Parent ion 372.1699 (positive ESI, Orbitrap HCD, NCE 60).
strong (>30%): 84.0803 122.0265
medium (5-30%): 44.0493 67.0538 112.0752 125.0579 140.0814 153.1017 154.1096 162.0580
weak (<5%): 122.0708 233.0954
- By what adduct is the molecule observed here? [M+H]+
- Formulas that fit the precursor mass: C15H25N5O4S (-0.3 ppm), C16H31Cl2NO4 (-1.1 ppm), C15H23ClFN7O (-2.8 ppm), C17H26ClN3O4 (+3.9 ppm); 37 CHNOPSFCl formulas within 5 ppm
- What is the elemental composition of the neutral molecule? C15H25N5O4S
- Loss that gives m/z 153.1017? C7H13N3O3S
- Are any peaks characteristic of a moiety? 84.0803 = tetrahydropyridinium (piperidine type)
- Output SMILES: CN(C)c1nccnc1OC1CCCN(C(=O)CN(C)S(C)(=O)=O)C1
